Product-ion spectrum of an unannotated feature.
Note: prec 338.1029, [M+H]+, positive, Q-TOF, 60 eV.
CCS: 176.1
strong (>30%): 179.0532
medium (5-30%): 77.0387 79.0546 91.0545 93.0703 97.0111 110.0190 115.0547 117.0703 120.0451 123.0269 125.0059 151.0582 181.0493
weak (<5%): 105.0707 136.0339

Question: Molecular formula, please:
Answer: C17H17F2NO2S
Question: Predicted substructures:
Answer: amide, benzene ring, thiophene
Question: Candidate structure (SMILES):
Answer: O=C(Nc1ccccc1OC(F)F)c1cc2c(s1)CCCCC2
